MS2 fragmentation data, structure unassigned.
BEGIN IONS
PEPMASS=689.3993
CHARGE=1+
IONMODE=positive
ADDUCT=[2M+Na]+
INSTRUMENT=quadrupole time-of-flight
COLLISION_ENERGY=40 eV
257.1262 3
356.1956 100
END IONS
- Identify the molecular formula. C18H27N3O3
- Structure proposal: CC(C)c1[nH]ccc1C(=O)N1CCCC(O)(C(=O)N2CCCC2)C1
